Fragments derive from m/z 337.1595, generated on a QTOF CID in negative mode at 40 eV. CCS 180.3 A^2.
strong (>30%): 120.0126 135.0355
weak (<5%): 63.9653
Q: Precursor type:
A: [M-H]-
Q: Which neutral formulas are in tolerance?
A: C25H22O (-0.9 ppm), C17H26N2O3S (+1.1 ppm), C22H23FO2 (-4.2 ppm), C13H28ClN4O2P (+8.7 ppm); 42 CHNOPSFCl formulas within 10 ppm
Q: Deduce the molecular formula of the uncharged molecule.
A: C17H26N2O3S
Q: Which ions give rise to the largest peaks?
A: 135.0355 C4H9NO2S-; 120.0126 C3H6NO2S-
Q: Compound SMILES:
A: CC(C)(C)NS(=O)(=O)Cc1cccc(C(=O)N2CCCCC2)c1
Q: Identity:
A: N-tert-butyl-1-[3-(piperidine-1-carbonyl)phenyl]methanesulfonamide
